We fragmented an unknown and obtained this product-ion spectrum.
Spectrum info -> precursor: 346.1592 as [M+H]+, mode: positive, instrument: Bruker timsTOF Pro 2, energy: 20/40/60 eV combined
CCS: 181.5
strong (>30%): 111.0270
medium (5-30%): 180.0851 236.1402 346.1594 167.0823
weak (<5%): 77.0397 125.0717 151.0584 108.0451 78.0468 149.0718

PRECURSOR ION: C18H24N3O2S+
FRAGMENTS: 236.1402 C12H18N3O2+, 180.0851 C10H14NS+, 167.0823 C8H11N2O2+, 125.0717 C6H9N2O+, 111.0270 C6H7S+, 77.0397 C6H5+
FORMULA: C18H23N3O2S
GROUPS: amide; tertiary amine; pyridine; pyrrolidine; thiophene
SMILES: CC(=O)NCc1cc(OC2CCN(Cc3ccc(C)s3)C2)ccn1
